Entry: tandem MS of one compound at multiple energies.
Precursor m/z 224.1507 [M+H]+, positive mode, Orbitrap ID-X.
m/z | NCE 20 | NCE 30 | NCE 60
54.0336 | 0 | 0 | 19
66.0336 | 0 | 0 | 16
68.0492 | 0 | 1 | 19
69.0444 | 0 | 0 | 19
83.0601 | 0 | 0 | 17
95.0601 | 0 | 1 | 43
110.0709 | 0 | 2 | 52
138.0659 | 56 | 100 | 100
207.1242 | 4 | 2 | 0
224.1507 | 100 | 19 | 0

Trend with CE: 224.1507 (C10H18N5O+) dominant early, 138.0659 (C6H8N3O+) dominant late.
Annotated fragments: 138.0659 C6H8N3O+; 110.0709 C5H8N3+; 95.0601 C5H7N2+; 83.0601 C4H7N2+; 69.0444 C3H5N2+; 68.0492 C4H6N+; 66.0336 C4H4N+; 54.0336 C3H4N+. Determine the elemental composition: C10H17N5O. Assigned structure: Cn1cc(CN2CCC(N)C2)c(C(N)=O)n1.
